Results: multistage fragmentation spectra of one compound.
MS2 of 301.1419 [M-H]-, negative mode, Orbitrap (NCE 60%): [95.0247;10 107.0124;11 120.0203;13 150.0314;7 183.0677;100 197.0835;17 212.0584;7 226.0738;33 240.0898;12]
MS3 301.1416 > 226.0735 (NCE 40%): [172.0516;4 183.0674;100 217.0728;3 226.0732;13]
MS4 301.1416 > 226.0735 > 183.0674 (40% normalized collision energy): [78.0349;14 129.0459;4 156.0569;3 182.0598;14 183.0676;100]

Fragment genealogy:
C14H17N6O2- -(C3H9NO)-> C11H8N5O- -(CHNO)-> C10H7N4-
Candidate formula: C14H18N6O2
Top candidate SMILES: CCn1nccc1CN(CCO)c1ncnc2onc(C)c12
